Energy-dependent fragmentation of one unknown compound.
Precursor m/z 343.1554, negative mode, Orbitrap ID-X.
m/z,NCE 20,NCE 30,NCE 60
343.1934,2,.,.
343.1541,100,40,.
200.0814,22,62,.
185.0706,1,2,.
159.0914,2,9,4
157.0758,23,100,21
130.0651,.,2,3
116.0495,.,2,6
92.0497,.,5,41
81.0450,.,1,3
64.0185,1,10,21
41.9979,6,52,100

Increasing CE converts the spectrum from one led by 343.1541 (C21H19N4O-) to one led by 41.9979 (CNO-).
adduct: [M-H]-
formula: C21H20N4O
name: N-[2-(1H-indol-3-yl)ethyl]-4-methyl-1-phenyl-1H-pyrazole-5-carboxamide
smiles: Cc1cnn(-c2ccccc2)c1C(=O)NCCc1c[nH]c2ccccc12
